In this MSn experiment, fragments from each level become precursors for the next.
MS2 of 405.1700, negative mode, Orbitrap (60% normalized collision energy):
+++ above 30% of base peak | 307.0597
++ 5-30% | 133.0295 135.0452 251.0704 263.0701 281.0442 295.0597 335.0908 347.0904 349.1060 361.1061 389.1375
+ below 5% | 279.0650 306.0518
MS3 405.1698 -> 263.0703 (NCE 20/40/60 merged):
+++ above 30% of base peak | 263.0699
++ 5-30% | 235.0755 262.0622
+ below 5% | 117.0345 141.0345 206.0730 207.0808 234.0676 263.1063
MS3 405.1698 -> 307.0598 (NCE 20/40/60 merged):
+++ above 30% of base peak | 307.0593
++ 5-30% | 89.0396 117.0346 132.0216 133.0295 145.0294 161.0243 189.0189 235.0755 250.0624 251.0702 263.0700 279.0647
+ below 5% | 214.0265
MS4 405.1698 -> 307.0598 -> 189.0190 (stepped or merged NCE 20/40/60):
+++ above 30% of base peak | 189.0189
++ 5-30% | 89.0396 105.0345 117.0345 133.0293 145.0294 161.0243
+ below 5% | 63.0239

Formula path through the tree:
C25H25O5- -(C8H14O2)-> C17H11O3-
ADDUCT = [M-H]-
FORMULA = C25H26O5
SMILES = CC(C)=CCc1c(O)c(CC=C(C)C)c2occ(-c3ccc(O)cc3)c(=O)c2c1O
NAME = 6,8-diprenylgenistein
